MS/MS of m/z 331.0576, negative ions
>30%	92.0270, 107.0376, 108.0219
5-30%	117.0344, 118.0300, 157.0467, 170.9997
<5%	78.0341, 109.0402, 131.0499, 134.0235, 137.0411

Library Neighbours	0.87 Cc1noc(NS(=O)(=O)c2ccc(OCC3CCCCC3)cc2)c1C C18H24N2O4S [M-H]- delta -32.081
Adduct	[M-H]-
Neutral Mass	332.0642
Candidate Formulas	C13H12ClF3N4O (-0.9 ppm), C13H14F2N2O4S (+1.9 ppm), C8H9F5N6O3 (-2.3 ppm); 96 CHNOPSFCl formulas within 10 ppm
Formula	C13H14F2N2O4S
Smiles	Cc1noc(NS(=O)(=O)c2ccc(OCC(F)F)cc2)c1C
Instrument	Bruker timsTOF Pro 2
Collision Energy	60 eV
Ccs	176.2
